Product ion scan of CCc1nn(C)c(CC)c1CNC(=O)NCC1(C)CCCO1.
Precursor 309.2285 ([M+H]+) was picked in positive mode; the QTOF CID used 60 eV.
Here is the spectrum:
70.066 [9]
80.050 [6]
81.058 [5]
82.066 [9]
83.062 [18]
94.066 [6]
95.061 [9]
96.081 [4]
108.069 [7]
108.081 [4]
109.077 [17]
111.092 [26]
121.077 [26]
123.092 [100]
135.092 [35]
136.100 [39]
137.107 [25]
139.123 [36]
151.123 [91]
194.129 [11]
Collision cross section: 179.9
